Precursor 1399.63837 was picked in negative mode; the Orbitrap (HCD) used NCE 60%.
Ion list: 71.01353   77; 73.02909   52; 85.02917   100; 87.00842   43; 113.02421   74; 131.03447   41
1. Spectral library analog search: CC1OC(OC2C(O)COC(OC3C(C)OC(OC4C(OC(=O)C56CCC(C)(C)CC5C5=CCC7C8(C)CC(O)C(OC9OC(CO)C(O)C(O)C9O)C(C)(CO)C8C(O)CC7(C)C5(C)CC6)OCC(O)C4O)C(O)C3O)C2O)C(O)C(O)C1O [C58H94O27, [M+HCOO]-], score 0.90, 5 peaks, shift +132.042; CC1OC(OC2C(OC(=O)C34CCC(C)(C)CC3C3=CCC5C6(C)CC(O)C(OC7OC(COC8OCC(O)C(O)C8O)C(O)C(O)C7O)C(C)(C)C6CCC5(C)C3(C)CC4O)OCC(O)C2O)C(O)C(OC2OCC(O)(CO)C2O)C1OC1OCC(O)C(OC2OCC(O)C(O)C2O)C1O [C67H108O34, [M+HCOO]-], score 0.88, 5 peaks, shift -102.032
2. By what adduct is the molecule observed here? [M+HCOO]-
3. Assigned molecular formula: C63H102O31
4. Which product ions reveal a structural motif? 113.02421 = hexuronic-acid or hexose ring fragment
5. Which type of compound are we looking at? Prenol lipids / Terpene glycosides
6. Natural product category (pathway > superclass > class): Terpenoids > Triterpenoids
7. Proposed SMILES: CC1OC(OC2C(O)COC(OC3C(C)OC(OC4C(OC(=O)C56CCC(C)(C)CC5C5=CCC7C8(C)CC(O)C(OC9OC(CO)C(O)C(O)C9O)C(C)(CO)C8C(O)CC7(C)C5(C)CC6)OCC(O)C4O)C(O)C3OC3OCC(O)(CO)C3O)C2O)C(O)C(O)C1O
8. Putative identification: Mi-saponin B
9. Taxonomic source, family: Sapotaceae
